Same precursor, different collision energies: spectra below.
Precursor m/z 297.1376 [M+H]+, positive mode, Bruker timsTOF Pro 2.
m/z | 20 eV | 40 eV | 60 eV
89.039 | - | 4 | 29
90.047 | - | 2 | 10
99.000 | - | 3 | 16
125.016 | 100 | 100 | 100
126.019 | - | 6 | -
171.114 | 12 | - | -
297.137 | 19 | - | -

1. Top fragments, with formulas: 171.114 C8H15N2O2+; 125.016 C7H6Cl+; 90.047 C7H6+; 89.039 C7H5+
2. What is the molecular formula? C15H21ClN2O2
3. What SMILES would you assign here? CC1CN(C(=O)COCc2ccccc2Cl)CC(C)N1
